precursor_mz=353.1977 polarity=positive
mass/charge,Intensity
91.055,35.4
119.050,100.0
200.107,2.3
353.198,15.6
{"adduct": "[M+H]+", "neutral_mass": "352.1899", "formula": "C20H24N4O2", "precursor_ion": "C20H25N4O2+", "smiles": "Cc1ccc(C(=O)N2CCC(NC(=O)C(C)c3cncnc3)CC2)cc1", "instrument": "Bruker timsTOF Pro 2", "collision_energy": "stepped 20/40/60 eV", "ccs": "182.8"}
